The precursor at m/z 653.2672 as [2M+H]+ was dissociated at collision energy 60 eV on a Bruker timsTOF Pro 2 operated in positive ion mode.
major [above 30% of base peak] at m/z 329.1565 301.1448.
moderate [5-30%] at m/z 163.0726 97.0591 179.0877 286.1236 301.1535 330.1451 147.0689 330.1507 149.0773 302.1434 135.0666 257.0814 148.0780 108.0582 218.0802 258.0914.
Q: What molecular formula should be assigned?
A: C16H15FN6O
Q: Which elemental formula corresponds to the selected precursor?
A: C32H31F2N12O2+
Q: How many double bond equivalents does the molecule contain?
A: 12
Q: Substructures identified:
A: amide, benzene ring, pyrazole, aryl fluoride
Q: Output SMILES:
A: Cn1nc(C(=O)Nc2ccc(F)c(-c3nc[nH]n3)c2)cc1C1CC1
Q: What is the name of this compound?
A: 5-cyclopropyl-N-[4-fluoro-3-(1H-1,2,4-triazol-3-yl)phenyl]-1-methyl-1H-pyrazole-3-carboxamide
